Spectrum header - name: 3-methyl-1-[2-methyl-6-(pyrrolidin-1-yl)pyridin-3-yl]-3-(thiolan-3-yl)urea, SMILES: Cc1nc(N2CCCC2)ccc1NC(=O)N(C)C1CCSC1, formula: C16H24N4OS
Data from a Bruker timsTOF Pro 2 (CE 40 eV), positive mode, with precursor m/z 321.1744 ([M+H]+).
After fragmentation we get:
(162.067 13.5) = C8H8N3O+
(202.098 14.0) = C11H12N3O+
(204.114 100.0) = C11H14N3O+
